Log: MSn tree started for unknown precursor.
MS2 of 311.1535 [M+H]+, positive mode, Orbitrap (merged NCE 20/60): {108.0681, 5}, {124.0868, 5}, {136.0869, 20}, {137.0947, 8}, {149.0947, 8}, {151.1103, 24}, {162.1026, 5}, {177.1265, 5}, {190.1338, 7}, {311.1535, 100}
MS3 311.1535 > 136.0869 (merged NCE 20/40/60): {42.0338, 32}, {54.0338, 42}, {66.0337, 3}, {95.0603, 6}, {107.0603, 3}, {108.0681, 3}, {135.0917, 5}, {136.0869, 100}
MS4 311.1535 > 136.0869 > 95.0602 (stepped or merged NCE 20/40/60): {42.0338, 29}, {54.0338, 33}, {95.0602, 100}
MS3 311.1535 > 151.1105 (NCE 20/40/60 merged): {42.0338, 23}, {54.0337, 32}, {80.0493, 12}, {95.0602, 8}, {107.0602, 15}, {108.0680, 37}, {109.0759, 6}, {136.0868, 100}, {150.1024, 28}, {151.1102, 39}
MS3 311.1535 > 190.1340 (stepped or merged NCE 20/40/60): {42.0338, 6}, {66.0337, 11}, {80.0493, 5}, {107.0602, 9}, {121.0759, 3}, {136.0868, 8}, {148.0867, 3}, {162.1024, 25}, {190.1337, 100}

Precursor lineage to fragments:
C14H23N4O2S+ -(C7H13NO2S)-> C7H10N3+ -(C2H3N)-> C5H7N2+
C14H23N4O2S+ -(C6H10NO2S)-> C8H13N3+
C14H23N4O2S+ -(C3H7NO2S)-> C11H16N3+
1. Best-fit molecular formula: C14H22N4O2S
2. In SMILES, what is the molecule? Cc1cc(N2CCCC(NS(=O)(=O)C3CC3)C2)nc(C)n1
3. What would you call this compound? N-[1-(2,6-dimethylpyrimidin-4-yl)piperidin-3-yl]cyclopropanesulfonamide
